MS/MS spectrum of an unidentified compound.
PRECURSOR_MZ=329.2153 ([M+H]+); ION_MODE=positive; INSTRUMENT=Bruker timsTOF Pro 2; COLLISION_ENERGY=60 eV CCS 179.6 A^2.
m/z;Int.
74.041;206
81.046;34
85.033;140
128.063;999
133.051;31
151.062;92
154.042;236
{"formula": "C16H26F2N4O", "smiles": "CC1CCC(C)(CNC(=O)Nc2cnn(C)c2C(F)F)C1(C)C"}
